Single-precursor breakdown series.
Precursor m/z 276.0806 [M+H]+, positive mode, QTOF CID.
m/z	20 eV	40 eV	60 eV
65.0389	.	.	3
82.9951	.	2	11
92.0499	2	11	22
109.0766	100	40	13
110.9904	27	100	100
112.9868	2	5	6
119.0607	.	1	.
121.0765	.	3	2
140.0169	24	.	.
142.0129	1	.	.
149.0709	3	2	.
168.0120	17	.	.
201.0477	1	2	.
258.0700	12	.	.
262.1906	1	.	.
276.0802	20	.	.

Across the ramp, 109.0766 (C6H9N2+) is the base peak at the low end and 110.9904 (C5H3OS+) at the high end.
Can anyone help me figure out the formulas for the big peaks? 258.0700 C13H12N3OS+; 168.0120 C7H6NO2S+; 140.0169 C6H6NOS+; 110.9904 C5H3OS+; 109.0766 C6H9N2+; 92.0499 C6H6N+; 82.9951 C4H3S+. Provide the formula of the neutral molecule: C13H13N3O2S. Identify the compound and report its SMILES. Cc1ccnc(NC(=O)CNC(=O)c2cccs2)c1.
